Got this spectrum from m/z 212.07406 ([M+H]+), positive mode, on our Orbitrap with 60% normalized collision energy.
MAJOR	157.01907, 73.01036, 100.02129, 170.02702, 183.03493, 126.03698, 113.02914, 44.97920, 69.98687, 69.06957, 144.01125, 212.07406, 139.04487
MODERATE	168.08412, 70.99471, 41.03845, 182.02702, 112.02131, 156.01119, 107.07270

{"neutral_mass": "211.0667", "fragments": "170.02702 C7H8NO2S+, 157.01907 C6H7NO2S+, 100.02129 C4H6NS+", "formula": "C10H13NO2S", "rdbe": "5", "groups": "carboxylic acid; thiazole", "smiles": "Cc1nc(C2CCCC2)sc1C(=O)O"}
